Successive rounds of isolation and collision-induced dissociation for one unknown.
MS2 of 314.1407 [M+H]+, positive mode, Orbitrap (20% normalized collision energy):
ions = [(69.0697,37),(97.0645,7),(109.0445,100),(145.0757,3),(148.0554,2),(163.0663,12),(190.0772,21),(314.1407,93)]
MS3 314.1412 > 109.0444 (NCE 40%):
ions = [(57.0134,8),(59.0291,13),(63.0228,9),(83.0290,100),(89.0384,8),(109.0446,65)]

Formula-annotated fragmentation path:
C16H17FN5O+ -(C9H11N5O)-> C7H6F+
Question: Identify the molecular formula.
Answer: C16H16FN5O
Question: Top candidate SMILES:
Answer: Fc1cccc(Cn2cc(-c3noc(C4CCCC4)n3)nn2)c1
Question: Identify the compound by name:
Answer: 5-CYCLOPENTYL-3-{1-[(3-FLUOROPHENYL)METHYL]-1H-1,2,3-TRIAZOL-4-YL}-1,2,4-OXADIAZOLE
